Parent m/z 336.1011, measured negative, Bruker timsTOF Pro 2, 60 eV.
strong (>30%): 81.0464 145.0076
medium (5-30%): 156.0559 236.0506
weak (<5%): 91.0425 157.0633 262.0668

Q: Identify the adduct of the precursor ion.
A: [M-H]-
Q: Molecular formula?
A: C15H19N3O4S
Q: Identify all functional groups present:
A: carboxylic acid; aniline nitrogen; sulfonamide; benzene ring; pyrazole
Q: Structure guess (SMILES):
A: CCC(Cc1ccc(NS(=O)(=O)c2ccnn2C)cc1)C(=O)O
Q: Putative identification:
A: 2-{[4-(1-methyl-1H-pyrazole-5-sulfonamido)phenyl]methyl}butanoic acid
